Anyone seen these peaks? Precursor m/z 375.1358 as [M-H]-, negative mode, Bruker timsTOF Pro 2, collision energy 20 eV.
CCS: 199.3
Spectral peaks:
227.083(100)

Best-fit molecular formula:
C22H20N2O4
Please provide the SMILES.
COc1ccc(-c2cncc(C(=O)NCC(C(=O)O)c3ccccc3)c2)cc1
Any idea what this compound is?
3-{[5-(4-methoxyphenyl)pyridin-3-yl]formamido}-2-phenylpropanoic acid
